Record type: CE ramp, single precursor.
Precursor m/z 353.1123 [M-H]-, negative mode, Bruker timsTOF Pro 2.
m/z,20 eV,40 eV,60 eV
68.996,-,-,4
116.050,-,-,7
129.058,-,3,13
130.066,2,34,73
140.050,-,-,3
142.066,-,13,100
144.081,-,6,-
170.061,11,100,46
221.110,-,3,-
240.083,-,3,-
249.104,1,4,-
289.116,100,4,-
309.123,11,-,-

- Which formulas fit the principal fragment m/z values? 309.123 C16H16F3N2O-, 170.061 C11H8NO-, 142.066 C10H8N-, 130.066 C9H8N-, 129.058 C9H7N-
- Deduce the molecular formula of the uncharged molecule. C17H17F3N2O3
- SMILES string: Cc1cc2ccccc2n1CC(=O)N1CCC(C(=O)O)(C(F)(F)F)C1
